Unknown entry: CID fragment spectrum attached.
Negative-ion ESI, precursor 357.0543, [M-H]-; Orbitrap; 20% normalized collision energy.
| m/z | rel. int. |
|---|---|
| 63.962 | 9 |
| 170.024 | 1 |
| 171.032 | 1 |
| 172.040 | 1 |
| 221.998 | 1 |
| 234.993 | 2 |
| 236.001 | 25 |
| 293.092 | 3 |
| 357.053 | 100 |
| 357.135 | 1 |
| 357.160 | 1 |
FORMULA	C17H14N2O5S
SMILES	Cc1ccc(O)c(N=Nc2c(O)cc(S(=O)(=O)O)c3ccccc23)c1
NAME	Calmagite
